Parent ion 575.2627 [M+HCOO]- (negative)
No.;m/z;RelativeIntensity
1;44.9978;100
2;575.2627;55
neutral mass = 530.2655
candidate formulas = C31H37F3O4 (+0.2 ppm), C30H30N10 (-1.9 ppm), C21H38F4N6O3S (-3.3 ppm), C31H43ClO3S (+4.4 ppm), C24H42F3O7P (+4.7 ppm); 139 CHNOPSFCl formulas within 5 ppm
formula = C30H30N10
precursor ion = C31H31N10O2-
groups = tertiary amine, benzene ring
smiles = c1ccc(Cn2cc(CN(Cc3cn(Cc4ccccc4)nn3)Cc3cn(Cc4ccccc4)nn3)nn2)cc1
instrument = Orbitrap ID-X
collision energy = 15% (normalized)
